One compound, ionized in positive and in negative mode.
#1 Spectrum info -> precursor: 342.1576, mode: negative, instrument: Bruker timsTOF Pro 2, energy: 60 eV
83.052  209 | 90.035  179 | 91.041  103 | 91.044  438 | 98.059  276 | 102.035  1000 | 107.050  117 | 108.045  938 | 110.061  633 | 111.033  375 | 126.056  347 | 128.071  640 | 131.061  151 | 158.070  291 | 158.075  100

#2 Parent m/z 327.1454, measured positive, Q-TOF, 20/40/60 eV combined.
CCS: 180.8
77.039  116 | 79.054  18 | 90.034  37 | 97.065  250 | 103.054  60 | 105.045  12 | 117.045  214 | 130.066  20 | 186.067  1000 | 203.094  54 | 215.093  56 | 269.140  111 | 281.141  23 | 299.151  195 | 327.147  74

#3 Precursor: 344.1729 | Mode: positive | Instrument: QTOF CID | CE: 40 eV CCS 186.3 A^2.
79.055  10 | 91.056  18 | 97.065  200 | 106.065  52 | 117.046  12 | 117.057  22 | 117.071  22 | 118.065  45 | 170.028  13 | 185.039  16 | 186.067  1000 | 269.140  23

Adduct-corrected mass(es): 343.1649 from 342.1576 as [M-H]-; 343.1647 from 327.1454 as [M+H-NH3]+; 343.1656 from 344.1729 as [M+H]+.
formula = C17H21N5O3
fragments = from the [M+H-NH3]+ precursor, 299.151 C16H19N4O2+; 186.067 C10H8N3O+; 117.045 C7H5N2+; 97.065 C6H9O+; 77.039 C6H5+
smiles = C1CC(CNC(=O)c2nn(-c3ccccc3)nc2C)(C(N)=O)CCO1
